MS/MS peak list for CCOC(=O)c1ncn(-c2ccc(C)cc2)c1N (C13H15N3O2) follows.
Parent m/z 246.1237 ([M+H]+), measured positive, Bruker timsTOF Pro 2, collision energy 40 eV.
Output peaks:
(91.0544 32);
(118.0655 81);
(128.0498 5);
(133.0762 10);
(145.0769 17);
(157.0641 16);
(172.0875 5);
(183.0558 4);
(200.0826 100)
Ion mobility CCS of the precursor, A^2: 156.3
